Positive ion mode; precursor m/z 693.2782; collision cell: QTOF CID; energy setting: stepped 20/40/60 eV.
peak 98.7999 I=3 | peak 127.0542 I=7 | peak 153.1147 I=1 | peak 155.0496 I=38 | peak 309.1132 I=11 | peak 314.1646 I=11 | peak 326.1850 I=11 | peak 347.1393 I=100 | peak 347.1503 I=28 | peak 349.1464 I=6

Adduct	[2M+H]+
Formula	C18H22N2O3S
Fragments	155.0496 C11H7O+, 127.0542 C10H7+
Rdbe	9
Smiles	CS(=O)(=O)NCC1CCCCN1C(=O)c1ccc2ccccc2c1
Name	N-{[1-(naphthalene-2-carbonyl)piperidin-2-yl]methyl}methanesulfonamide
